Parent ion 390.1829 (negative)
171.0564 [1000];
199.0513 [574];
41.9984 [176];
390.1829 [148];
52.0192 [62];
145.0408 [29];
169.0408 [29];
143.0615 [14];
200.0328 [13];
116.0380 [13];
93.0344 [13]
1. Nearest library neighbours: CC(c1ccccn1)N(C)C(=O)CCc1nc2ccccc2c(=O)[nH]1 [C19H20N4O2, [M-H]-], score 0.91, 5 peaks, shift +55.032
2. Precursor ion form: [M-H]-
3. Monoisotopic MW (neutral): 391.1896
4. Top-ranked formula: C23H25N3O3
5. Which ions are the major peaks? 199.0513 C11H7N2O2-; 171.0564 C10H7N2O-; 52.0192 C3H2N-; 41.9984 CNO-
6. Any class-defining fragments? 41.9984 = cyanate
7. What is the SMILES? O=C(CCc1nc2ccccc2c(=O)[nH]1)N1CCC(COc2ccccc2)CC1
8. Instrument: Orbitrap ID-X, MSn scans merged into one pseudo-MS2
9. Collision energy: stepped or merged NCE 20/30/40/60
